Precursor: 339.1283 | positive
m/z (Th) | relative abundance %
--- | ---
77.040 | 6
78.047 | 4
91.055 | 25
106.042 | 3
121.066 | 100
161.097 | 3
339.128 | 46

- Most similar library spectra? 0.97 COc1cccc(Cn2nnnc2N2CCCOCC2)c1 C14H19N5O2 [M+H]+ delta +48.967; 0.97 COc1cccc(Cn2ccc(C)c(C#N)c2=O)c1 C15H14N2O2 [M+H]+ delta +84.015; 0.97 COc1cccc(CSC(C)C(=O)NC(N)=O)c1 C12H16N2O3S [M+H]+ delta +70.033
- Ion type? [M+H]+
- Based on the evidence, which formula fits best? C18H18N4OS
- Precursor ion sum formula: C18H19N4OS+
- Fingerprint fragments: 91.055 = benzyl/tropylium; 77.040 = phenyl
- Connectivity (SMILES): C=CCn1c(SCc2cccc(OC)c2)nnc1-c1ccccn1
- Which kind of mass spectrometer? Bruker timsTOF Pro 2
- Which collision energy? stepped 20/40/60 eV
- CCS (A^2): 177.2
